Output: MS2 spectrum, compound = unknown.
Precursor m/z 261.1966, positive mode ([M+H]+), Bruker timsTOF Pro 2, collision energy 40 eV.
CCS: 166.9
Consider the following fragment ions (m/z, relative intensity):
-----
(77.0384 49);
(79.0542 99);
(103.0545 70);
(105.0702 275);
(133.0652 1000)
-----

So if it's [M+H]+, the molecule itself is 261.1966 - 1.0073 = 260.1893 Da.
10 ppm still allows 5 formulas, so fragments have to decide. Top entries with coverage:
C16H24N2O +1.8 ppm, 100%
C14H29O2P -4.6 ppm, 0%
C15H29ClO -5.3 ppm, 0%
C9H21FN8 +7.7 ppm, 74%
The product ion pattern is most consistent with C16H24N2O (mass error +1.8 ppm, RDBE 6).
Breaking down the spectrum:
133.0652 C9H9O+, loss of C7H16N2
105.0702 C8H9+, loss of C8H16N2O
103.0545 C8H7+, loss of C8H18N2O
79.0542 C6H7+, loss of C10H18N2O
77.0384 C6H5+, loss of C10H20N2O; phenyl
Explained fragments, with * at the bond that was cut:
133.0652 *C(=O)c1ccc(CC)cc1
105.0702 *c1ccc(CC)cc1
103.0545 *c1ccc(CC)cc1
79.0542 *c1ccc(*)cc1
The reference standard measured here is 1-[1-(4-ethylbenzoyl)piperidin-3-yl]ethan-1-amine, C16H24N2O, C1CCC(C(C)N)CN1C(=O)c1ccc(CC)cc1.
